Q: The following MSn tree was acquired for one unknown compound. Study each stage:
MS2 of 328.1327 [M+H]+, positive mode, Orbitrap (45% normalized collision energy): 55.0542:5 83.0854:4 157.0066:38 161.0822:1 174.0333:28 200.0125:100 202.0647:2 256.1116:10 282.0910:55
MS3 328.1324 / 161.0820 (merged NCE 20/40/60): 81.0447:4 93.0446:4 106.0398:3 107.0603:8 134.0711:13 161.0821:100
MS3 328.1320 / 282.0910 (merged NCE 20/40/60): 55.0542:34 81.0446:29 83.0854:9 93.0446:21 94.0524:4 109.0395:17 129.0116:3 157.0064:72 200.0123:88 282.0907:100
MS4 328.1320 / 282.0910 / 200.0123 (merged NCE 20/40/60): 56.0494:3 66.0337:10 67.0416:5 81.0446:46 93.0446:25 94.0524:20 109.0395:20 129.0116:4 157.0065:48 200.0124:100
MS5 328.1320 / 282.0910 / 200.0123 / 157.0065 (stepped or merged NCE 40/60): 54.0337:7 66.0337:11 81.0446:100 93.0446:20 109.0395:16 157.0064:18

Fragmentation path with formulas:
C14H22N3O4S+, minus C2H6O gives C12H16N3O3S+, minus C6H10 gives C6H6N3O3S+, minus CHNO gives C5H5N2O2S+
{"formula": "C14H21N3O4S", "smiles": "CCOC(=O)NS(=O)(=O)c1cnccc1NC1CCCCC1", "name": "ethyl [4-(cyclohexylamino)-3-pyridinyl]sulfonylcarbamate"}
